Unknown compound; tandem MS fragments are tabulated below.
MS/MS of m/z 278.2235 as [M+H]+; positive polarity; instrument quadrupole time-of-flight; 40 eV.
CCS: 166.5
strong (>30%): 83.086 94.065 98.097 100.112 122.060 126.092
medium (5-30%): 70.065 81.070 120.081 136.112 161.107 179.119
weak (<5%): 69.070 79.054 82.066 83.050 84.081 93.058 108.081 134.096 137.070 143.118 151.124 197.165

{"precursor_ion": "C16H28N3O+", "formula": "C16H27N3O", "rdbe": "5", "groups": "urea", "smiles": "CC(CCc1cccn1C)NC(=O)N1CCCCCC1"}
